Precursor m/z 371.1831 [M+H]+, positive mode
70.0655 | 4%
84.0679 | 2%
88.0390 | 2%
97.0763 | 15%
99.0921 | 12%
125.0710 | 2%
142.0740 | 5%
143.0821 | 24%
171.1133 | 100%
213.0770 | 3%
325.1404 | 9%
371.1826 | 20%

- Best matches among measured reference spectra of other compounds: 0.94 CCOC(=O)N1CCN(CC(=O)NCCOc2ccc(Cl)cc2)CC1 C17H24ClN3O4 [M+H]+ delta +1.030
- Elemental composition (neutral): C18H22N6O3
- Proposed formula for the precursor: C18H23N6O3+
- Structure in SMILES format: CCOC(=O)N1CCN(Cc2nnc3n(C)c(=O)c4ccccc4n23)CC1
- Instrument: Bruker timsTOF Pro 2
- Energy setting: stepped 20/40/60 eV
- CCS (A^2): 197.0
